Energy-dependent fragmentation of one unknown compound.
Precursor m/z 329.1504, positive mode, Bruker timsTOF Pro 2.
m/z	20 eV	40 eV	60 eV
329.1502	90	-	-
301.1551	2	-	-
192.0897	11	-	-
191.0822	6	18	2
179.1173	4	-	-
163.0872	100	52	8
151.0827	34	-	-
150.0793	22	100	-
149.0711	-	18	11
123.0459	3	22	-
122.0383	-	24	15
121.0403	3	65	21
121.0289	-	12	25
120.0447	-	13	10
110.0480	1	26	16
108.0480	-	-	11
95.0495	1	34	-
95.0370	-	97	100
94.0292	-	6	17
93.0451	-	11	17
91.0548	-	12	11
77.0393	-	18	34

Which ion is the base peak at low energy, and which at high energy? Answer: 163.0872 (C9H11N2O+) and 95.0370 (C5H5NO+), respectively.
- How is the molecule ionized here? [M+H]+
- What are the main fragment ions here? 192.0897 C10H12N2O2+; 191.0822 C10H11N2O2+; 163.0872 C9H11N2O+; 150.0793 C8H10N2O+; 149.0711 C8H9N2O+; 123.0459 C7H7O2+; 122.0383 C7H6O2+; 121.0403 C6H5N2O+
- Which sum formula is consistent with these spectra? C18H20N2O4
- Annotated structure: CCOc1ccccc1OCC(=O)N1CC(C)Oc2ncccc21
